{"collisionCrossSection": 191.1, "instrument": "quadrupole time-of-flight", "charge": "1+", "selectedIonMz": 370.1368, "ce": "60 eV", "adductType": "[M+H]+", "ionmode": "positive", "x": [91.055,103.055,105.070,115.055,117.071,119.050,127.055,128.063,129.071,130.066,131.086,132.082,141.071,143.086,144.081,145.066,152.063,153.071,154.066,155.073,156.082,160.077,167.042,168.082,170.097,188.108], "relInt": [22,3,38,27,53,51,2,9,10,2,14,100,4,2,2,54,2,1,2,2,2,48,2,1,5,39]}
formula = C20H17F2N3O2
smiles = Fc1ccc(-c2noc(CN3CCC4(C3)OCc3ccccc34)n2)cc1F
